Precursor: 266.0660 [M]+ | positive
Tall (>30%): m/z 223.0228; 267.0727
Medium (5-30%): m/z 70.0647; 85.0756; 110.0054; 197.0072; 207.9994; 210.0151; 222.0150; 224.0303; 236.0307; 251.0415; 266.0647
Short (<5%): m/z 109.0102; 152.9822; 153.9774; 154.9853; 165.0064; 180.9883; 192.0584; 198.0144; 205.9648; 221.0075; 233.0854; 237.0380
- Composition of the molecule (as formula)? C11H14N4S2
- Report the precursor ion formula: C11H14N4S2+
- Fragmentation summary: 224.0303 C9H10N3S2+; 223.0228 C9H9N3S2+; 207.9994 C8H6N3S2+; 197.0072 C7H7N3S2+; 110.0054 C5H4NS+
- The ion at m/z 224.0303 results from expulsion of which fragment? C2H4N
- Substance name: ZERENEX ZXG007313
- Annotation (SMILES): c1csc(C2=NN=C(N3CCNCC3)SC2)c1
- Instrument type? Orbitrap ID-X
- Energy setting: merged NCE 20/30/60
